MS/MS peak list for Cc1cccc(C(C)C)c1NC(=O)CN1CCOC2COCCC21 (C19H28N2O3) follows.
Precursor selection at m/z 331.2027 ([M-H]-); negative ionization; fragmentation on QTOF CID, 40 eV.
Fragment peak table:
331.203 30
313.192 5
301.192 12
283.182 7
271.182 43
253.171 5
231.150 4
174.128 3
174.092 8
172.113 3
171.104 3
148.113 100
CCS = 182.4
